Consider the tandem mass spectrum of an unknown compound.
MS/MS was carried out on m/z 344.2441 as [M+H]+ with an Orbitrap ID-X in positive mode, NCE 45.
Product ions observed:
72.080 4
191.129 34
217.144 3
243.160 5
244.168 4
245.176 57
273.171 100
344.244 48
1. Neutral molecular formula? C19H29N5O
2. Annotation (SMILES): O=C(C1CCN(c2cc(N3CCCCC3)ncn2)CC1)N1CCCC1
